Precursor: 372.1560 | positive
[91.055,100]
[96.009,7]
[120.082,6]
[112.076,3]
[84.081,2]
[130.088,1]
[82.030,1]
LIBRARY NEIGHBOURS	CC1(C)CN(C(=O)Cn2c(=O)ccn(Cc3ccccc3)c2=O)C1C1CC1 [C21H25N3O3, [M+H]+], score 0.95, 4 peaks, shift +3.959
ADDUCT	[M+H]+
CANDIDATE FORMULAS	C19H27ClFNOS (+0.4 ppm), C19H21N3O5 (+1.6 ppm), C16H28ClF2NO2S (-2.7 ppm), C17H26FN3OS2 (-3.8 ppm), C13H30N3O3PS2 (+5.7 ppm); 83 CHNOPSFCl formulas within 10 ppm
FORMULA	C19H21N3O5
PRECURSOR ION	C19H22N3O5+
FRAGMENTS	96.009 C4H2NO2+, 91.055 C7H7+
NAME	1-[2-(3-benzyl-2,6-dioxo-1,2,3,6-tetrahydropyrimidin-1-yl)acetyl]piperidine-3-carboxylic acid
SMILES	O=C(O)C1CCCN(C(=O)Cn2c(=O)ccn(Cc3ccccc3)c2=O)C1
INSTRUMENT	Bruker timsTOF Pro 2
COLLISION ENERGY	60 eV
CCS	182.4
